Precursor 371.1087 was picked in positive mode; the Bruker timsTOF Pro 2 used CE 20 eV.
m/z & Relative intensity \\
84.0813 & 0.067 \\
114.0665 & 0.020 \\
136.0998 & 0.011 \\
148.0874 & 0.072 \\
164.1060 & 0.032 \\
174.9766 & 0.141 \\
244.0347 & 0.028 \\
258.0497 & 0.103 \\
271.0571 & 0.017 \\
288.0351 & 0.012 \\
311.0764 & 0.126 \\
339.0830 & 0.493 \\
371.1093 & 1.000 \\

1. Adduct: [M+H]+
2. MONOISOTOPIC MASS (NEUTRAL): 370.1008
3. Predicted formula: C16H17ClF2N4O2
4. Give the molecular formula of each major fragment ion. 339.0830 C15H14ClF2N4O+; 258.0497 C12H11ClF2NO+; 174.9766 C7H2ClF2O+
5. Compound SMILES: COCc1n[nH]c(C2CCCCN2C(=O)c2cc(F)c(F)cc2Cl)n1
